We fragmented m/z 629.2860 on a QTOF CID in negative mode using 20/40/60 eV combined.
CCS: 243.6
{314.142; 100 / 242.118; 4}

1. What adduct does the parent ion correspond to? [2M-H]-
2. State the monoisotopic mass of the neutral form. 315.1471
3. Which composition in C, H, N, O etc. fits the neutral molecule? C18H21NO4
4. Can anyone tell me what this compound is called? 3-{[5-(4-tert-butylphenyl)furan-2-yl]formamido}propanoic acid
5. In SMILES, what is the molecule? c1cc(-c2ccc(C(C)(C)C)cc2)oc1C(=O)NCCC(=O)O
